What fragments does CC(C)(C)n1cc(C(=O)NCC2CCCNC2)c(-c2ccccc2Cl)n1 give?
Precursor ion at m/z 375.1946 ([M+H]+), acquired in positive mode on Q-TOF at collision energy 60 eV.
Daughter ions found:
| m/z | rel. int. | ion |
|---|---|---|
| 142.053 | 2 | C9H6N2+ |
| 149.016 | 3 |  |
| 150.012 | 11 |  |
| 163.991 | 2 |  |
| 170.048 | 2 |  |
| 178.006 | 27 |  |
| 205.017 | 100 | C10H6ClN2O+ |
